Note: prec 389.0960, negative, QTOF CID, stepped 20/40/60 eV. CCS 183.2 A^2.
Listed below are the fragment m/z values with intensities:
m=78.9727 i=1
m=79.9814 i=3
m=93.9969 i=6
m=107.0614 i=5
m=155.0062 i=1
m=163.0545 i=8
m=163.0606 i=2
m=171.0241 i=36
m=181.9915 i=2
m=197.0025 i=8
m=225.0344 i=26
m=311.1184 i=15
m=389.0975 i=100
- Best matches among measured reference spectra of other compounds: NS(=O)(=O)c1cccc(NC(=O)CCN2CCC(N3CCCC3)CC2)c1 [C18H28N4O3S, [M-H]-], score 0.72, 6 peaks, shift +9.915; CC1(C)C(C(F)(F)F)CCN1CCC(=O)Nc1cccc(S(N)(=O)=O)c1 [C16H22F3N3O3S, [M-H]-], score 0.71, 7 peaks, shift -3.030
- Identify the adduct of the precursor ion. [M-H]-
- Candidate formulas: C14H22N4O5S2 (+0.3 ppm), C13H20FN6O3PS (-1.7 ppm), C11H23N2O11P (-1.7 ppm), C13H25Cl2FN4O2S (-6.8 ppm), C17H24FO5PS (-8.5 ppm); 173 CHNOPSFCl formulas within 10 ppm
- Elemental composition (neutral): C14H22N4O5S2
- Best-matching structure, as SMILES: CS(=O)(=O)N1CCN(CCC(=O)Nc2cccc(S(N)(=O)=O)c2)CC1
